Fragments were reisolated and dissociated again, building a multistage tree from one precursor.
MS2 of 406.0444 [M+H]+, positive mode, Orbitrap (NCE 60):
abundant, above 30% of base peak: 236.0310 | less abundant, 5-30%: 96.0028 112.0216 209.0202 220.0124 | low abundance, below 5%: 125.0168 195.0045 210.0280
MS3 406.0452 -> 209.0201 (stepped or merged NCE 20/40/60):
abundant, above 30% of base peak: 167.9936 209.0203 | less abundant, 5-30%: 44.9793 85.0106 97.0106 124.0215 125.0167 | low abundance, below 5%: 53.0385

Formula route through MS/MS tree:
C18H17ClN3O2S2+ -(C9H8ClNO2)-> C9H9N2S2+
Which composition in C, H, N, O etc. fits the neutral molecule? C18H16ClN3O2S2. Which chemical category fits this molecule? Phenol ethers. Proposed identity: GNF-Pf-2618. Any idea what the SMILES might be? Cc1nc(-c2nc3c(s2)CN(C(=O)COc2ccc(Cl)cc2)CC3)cs1.
